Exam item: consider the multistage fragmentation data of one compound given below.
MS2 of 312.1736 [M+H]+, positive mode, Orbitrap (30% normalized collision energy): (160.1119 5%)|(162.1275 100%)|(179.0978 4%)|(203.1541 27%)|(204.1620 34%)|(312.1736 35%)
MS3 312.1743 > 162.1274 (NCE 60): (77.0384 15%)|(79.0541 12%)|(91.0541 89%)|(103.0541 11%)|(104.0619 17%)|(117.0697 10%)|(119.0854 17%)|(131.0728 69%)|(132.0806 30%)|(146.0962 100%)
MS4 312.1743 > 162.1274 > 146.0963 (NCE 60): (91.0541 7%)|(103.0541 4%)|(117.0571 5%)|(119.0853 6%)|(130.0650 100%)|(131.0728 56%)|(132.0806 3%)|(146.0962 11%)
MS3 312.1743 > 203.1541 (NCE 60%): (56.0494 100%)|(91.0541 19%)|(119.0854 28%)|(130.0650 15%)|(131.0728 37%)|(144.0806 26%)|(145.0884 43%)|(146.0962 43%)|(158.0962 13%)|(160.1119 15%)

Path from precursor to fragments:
C15H26N3O2S+ -(C4H10N2O2S)-> C11H16N+ -(CH4)-> C10H12N+
C15H26N3O2S+ -(C2H7NO2S)-> C13H19N2+
{"formula": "C15H25N3O2S", "smiles": "Cc1cc(C)cc(C)c1N1CCN(S(=O)(=O)N(C)C)CC1"}
